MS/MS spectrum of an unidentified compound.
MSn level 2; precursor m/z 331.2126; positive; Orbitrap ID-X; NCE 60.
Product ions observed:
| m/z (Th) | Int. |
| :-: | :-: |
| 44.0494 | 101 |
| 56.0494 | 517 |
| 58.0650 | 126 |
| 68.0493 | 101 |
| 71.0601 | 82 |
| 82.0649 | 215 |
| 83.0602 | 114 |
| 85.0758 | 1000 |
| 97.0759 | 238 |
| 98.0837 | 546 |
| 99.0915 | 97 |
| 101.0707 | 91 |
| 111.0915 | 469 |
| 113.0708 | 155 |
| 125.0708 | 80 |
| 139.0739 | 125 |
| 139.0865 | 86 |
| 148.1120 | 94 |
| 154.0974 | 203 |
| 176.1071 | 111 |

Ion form [M+H]+; neutral M computed as 331.2126 - 1.0073 = 330.2053.
A 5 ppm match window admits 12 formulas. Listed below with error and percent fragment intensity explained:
C18H26N4O2 -0.8 ppm, 100%
C11H23FN10O +3.9 ppm, 100%
C15H27FN4O3 -4.2 ppm, 98%
Equal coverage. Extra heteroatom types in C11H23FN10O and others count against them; C18H26N4O2 stands (-0.8 ppm, RDBE 8).
Peak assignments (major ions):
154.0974 C7H12N3O+, loss of C11H15NO
113.0708 C5H9N2O+, loss of C13H18N2O
111.0915 C6H11N2+, loss of C12H16N2O2
98.0837 C5H10N2+, loss of C13H17N2O2
97.0759 C5H9N2+, loss of C13H18N2O2
85.0758 C4H9N2+, loss of C14H18N2O2
82.0649 C5H8N+, loss of C13H19N3O2
58.0650 C3H8N+, loss of C15H19N3O2
56.0494 C3H6N+, loss of C15H21N3O2
Final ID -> CC(C)(C)c1ccc(NC(=O)N2CC(N3CCNC(=O)C3)C2)cc1 | C18H26N4O2
